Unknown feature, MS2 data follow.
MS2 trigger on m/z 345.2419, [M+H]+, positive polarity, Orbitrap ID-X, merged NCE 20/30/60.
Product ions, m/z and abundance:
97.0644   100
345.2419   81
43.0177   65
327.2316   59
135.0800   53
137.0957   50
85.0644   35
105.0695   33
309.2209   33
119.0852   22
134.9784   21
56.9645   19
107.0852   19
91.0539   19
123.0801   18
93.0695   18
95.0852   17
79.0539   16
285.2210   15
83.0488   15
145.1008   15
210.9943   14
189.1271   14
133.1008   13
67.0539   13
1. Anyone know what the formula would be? C22H32O3
2. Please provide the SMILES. CC(=O)C1CCC2C3CC(C)C4=CC(=O)CCC4(C)C3C(O)CC12C
3. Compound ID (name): medrysone
